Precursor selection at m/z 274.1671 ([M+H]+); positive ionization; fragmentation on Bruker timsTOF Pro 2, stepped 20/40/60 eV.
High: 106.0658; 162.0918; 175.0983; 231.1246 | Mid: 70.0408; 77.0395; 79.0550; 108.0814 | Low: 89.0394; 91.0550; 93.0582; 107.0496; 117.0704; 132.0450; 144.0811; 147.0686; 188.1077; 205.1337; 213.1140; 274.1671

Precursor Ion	C14H20N5O+
Formula	C14H19N5O
Groups	amide; primary amine; benzene ring
Smiles	CC(N)C(C)C(=O)Nc1cccc(Cn2cncn2)c1
